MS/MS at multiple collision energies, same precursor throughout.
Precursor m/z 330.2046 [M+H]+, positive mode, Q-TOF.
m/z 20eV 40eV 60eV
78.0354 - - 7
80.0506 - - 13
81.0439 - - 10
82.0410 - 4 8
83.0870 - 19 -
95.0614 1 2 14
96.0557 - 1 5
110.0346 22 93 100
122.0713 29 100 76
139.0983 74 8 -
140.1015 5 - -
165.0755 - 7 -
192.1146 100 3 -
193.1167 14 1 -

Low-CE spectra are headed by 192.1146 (C10H14N3O+); high-CE spectra are headed by 110.0346 (C4H4N3O+).
Product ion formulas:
192.1146 C10H14N3O+; 139.0983 C6H11N4+; 110.0346 C4H4N3O+; 95.0614 C5H7N2+; 83.0870 C6H11+; 81.0439 C4H5N2+
Identify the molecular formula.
C16H23N7O
Give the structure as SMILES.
O=C(NCCNc1ncccn1)Nc1ccnn1C1CCCCC1
Which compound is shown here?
3-(1-cyclohexyl-1H-pyrazol-5-yl)-1-{2-[(pyrimidin-2-yl)amino]ethyl}urea
